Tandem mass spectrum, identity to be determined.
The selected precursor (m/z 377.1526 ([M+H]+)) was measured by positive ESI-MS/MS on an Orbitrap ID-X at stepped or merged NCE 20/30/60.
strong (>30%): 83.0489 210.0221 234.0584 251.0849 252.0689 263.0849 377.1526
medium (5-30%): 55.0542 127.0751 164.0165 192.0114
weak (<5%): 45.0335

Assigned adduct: [M+H]+. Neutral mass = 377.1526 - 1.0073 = 376.1453 Da.
58 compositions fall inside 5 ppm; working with C19H24N2O4S (-0.9 ppm; RDBE 9).
Fragment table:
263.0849 C13H15N2O2S+, loss of C6H10O2
251.0849 C12H15N2O2S+, loss of C7H10O2
234.0584 C12H12NO2S+, loss of C7H13NO2
192.0114 C9H6NO2S+, loss of C10H19NO2
164.0165 C8H6NOS+, loss of C11H19NO3
127.0751 C7H11O2+, loss of C12H14N2O2S
83.0489 C5H7O+, loss of C14H18N2O3S
55.0542 C4H7+, loss of C15H18N2O4S
Annotated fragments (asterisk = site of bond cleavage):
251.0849 *N(*)C(=O)c1c(C)sc2ccn(CCC)c(=O)c12
234.0584 *C(=O)c1c(C)sc2ccn(CCC)c(=O)c12
192.0114 *C(=O)c1c(C)sc2ccn(*)c(=O)c12
164.0165 *c1c(C)sc2ccn(*)c(=O)c12
Pretty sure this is 3-{1,4-DIOXA-8-AZASPIRO[4.5]DECANE-8-CARBONYL}-2-METHYL-5-PROPYL-4H,5H-THIENO[3,2-C]PYRIDIN-4-ONE, C19H24N2O4S, SMILES CCCn1ccc2sc(C)c(C(=O)N3CCC4(CC3)OCCO4)c2c1=O.
